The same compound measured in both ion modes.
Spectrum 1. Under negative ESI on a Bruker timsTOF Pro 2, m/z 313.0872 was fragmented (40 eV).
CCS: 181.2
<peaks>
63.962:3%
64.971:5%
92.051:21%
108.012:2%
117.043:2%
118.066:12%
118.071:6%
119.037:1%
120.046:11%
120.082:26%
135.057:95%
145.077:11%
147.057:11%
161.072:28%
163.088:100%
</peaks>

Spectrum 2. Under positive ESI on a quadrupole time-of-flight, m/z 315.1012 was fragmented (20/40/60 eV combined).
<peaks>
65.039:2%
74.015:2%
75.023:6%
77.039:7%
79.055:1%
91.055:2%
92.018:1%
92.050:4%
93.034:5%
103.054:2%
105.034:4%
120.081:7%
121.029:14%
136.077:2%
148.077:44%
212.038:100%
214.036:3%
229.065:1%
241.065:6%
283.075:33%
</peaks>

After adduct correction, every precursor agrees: 314.0945 from 313.0872 as [M-H]-; 314.0939 from 315.1012 as [M+H]+.
formula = C13H18N2O5S
fragments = from the [M+H]+ precursor, 283.075 C12H15N2O4S+, 212.038 C9H10NO3S+, 148.077 C9H10NO+, 120.081 C8H10N+, 77.039 C6H5+
smiles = N(CCC(=O)OC)C(=O)c1ccc(S(=O)(=O)NCC)cc1
name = methyl 3-{[4-(ethylsulfamoyl)phenyl]formamido}propanoate
